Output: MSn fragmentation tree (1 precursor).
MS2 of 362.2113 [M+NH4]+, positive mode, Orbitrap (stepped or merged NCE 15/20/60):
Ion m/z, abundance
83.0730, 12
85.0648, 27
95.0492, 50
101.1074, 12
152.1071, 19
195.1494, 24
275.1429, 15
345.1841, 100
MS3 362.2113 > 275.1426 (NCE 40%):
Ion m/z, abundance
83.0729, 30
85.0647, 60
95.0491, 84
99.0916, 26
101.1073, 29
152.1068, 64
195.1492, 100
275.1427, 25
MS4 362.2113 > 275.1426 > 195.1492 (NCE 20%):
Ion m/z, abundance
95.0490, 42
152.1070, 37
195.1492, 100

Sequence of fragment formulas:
C16H32N3O4S+ -(C4H9NO)-> C12H23N2O3S+ -(CH4O2S)-> C11H19N2O+
FORMULA: C16H28N2O4S
SMILES: CC(C)C(=O)N1CCCN(C(=O)C2(S(C)(=O)=O)CCCC2)CC1
